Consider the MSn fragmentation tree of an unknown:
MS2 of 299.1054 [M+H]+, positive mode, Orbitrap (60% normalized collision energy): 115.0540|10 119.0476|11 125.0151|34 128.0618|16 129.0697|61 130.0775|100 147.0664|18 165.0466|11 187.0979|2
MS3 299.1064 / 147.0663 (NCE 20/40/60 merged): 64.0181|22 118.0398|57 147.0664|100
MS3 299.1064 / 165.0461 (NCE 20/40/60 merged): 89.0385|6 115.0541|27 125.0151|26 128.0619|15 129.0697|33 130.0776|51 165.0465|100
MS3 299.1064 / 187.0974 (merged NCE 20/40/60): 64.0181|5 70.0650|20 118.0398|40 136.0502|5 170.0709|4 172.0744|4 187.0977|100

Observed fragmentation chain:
C16H16ClN4+, minus C9H9Cl gives C7H7N4+
C16H16ClN4+, minus C6H6N4 gives C10H10Cl+
C16H16ClN4+, minus C6H5Cl gives C10H11N4+
FORMULA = C16H15ClN4
SMILES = Clc1ccc(C2CCCN2c2ncnc3[nH]ccc23)cc1
